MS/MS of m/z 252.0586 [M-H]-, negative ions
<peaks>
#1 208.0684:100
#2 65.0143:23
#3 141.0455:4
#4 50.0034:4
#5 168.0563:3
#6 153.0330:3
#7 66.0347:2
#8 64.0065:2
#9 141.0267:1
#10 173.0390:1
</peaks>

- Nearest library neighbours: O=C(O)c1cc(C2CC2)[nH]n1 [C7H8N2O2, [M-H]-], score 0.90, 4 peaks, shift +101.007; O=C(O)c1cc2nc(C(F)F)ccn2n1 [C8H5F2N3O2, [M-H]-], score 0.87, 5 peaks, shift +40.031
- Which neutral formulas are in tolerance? C11H9F2N3O2 (-1.6 ppm), C14H8FN3O (+2.9 ppm), C12H13FNO2P (-3.6 ppm), C13H13ClFNO (-4.3 ppm); 9 CHNOPSFCl formulas within 5 ppm
- Based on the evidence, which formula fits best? C11H9F2N3O2
- Major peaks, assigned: 208.0684 C10H8F2N3-, 141.0455 C9H5N2-
- Functional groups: carboxylic acid, pyrazole, pyrimidine
- Structure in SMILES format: O=C(O)c1cc2nc(C3CC3)cc(C(F)F)n2n1
- MS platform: Orbitrap ID-X, MSn scans merged into one pseudo-MS2
- CE: NCE 15/20/40/60 merged
